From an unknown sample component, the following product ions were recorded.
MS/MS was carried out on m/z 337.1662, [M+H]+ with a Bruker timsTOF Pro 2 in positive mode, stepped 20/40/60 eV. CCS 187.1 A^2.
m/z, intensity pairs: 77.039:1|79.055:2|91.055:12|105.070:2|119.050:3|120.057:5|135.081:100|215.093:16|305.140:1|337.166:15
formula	C19H20N4O2
smiles	COc1ccc(CNc2ccc(-c3nc(C)cc(=O)[nH]3)cn2)cc1C
